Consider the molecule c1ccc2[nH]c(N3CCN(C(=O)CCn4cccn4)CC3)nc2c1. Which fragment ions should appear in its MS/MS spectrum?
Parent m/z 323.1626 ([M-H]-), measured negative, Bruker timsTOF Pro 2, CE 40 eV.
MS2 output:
| m/z | rel_int | Annotation |
| --- | --- | --- |
| 158.0727 | 100 | C9H8N3- |
| 201.1174 | 16 |  |
| 132.0578 | 12 | C7H6N3- |
| 117.0461 | 5 | C7H5N2- |
Collision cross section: 192.2
